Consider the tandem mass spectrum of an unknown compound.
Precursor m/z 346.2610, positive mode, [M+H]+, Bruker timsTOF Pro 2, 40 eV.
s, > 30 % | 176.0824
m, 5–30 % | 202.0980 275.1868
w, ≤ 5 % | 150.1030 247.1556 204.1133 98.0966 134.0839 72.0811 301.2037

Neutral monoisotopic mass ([M+H]+): 346.2610 - 1.0073 = 345.2537 Da
8 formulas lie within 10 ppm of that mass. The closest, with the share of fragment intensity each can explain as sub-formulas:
C16H32FN5O2 -0.8 ppm, 5%
C19H31N5O +2.5 ppm, 99%
C19H39NS2 +3.9 ppm, 12%
C18H35NO5 +6.4 ppm, 3%
For C19H31N5O, m/z 176.0824 corresponds to C9H10N3O+; C19H39NS2 offers no such fragment.
Going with C19H31N5O here - most fragments fit it, +2.5 ppm off, RDBE 7.
Peak-by-peak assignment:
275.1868 C15H23N4O+, loss of C4H9N
247.1556 C13H19N4O+, loss of C6H13N
204.1133 C11H14N3O+, loss of C8H18N2
202.0980 C11H12N3O+, loss of C8H20N2
176.0824 C9H10N3O+, loss of C10H22N2
150.1030 C8H12N3+, loss of C11H20N2O
Best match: CCN1CCN(c2cc(CNC(=O)NCCC3CCC3)ccn2)CC1 [C19H31N5O]
